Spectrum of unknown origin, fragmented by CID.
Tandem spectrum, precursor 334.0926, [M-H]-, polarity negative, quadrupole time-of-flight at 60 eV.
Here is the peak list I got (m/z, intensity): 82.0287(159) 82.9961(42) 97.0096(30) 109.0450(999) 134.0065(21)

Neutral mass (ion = [M-H]-): 334.0926 + 1.0073 = 335.0999 Da.
Of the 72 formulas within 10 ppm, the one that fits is C17H18FNO3S (+2.2 ppm, RDBE 9).
Fragment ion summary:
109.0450 C7H6F-, loss of C10H11NO3S
82.9961 C4H3S-, loss of C13H14FNO3
82.0287 C4H4NO-, loss of C13H13FO2S
Bond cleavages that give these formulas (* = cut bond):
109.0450 *Cc1ccc(F)cc1
82.9961 *c1ccsc1*
82.0287 *N1CCC(*)(O)C1
Hit: 3-({3-[(4-fluorophenyl)methyl]-3-hydroxypyrrolidin-1-yl}methyl)thiophene-2-carboxylic acid, C17H18FNO3S, O=C(O)c1sccc1CN1CCC(O)(Cc2ccc(F)cc2)C1
